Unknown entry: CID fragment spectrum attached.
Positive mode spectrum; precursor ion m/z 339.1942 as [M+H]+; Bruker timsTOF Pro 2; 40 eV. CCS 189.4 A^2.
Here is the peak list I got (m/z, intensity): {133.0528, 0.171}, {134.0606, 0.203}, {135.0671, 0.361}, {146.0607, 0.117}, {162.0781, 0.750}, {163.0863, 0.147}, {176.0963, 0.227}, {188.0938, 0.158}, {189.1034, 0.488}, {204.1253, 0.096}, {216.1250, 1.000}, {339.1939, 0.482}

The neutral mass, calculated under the [M+H]+ assumption, is 339.1942 - 1.0073 = 338.1869 Da.
Of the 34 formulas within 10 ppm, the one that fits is C18H22N6O (+4.2 ppm, RDBE 11).
Annotated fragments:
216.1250 C11H14N5+, loss of C7H9NO
189.1034 C11H13N2O+, loss of C7H10N4
162.0781 C7H8N5+, loss of C11H15NO
135.0671 C6H7N4+, loss of C12H16N2O
134.0606 C8H8NO+, loss of C10H15N5
Proposed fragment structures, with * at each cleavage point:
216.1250 *C1CCN(c2ccc3nnc(C)n3n2)CC1
189.1034 *Oc1ccccc1NC1CCN(*)CC1
135.0671 *c1ccc2nnc(C)n2n1
134.0606 *C(*)Nc1ccccc1OC
Spectrum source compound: COc1ccccc1NC1CCN(c2ccc3nnc(C)n3n2)CC1, C18H22N6O.
